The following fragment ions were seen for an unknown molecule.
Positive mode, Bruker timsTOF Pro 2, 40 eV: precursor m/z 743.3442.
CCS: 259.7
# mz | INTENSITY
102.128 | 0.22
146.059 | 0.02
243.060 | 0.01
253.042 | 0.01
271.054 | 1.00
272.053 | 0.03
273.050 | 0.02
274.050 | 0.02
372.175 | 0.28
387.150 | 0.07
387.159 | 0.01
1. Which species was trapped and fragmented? [2M+H]+
2. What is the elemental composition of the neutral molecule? C20H25N3O2S
3. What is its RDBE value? 10
4. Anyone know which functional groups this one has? amide; benzene ring; thiazole
5. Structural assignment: CCCN(C(=O)c1ccccc1NC(=O)c1scnc1C1CC1)C(C)C
